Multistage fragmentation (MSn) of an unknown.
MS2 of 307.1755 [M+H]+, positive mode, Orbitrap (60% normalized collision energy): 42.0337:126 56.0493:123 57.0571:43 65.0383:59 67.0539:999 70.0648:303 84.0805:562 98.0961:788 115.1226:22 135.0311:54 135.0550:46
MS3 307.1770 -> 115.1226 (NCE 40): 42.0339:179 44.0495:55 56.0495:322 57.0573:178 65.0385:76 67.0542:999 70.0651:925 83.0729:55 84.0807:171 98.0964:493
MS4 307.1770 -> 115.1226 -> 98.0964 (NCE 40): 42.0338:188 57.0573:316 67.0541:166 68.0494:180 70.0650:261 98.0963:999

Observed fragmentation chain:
C15H23N4O3+ -(C9H8N2O3)-> C6H15N2+ -(H3N)-> C6H12N+
formula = C15H22N4O3
smiles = CNC1(CNC(=O)Nc2cccc(NC(=O)OC)c2)CCC1
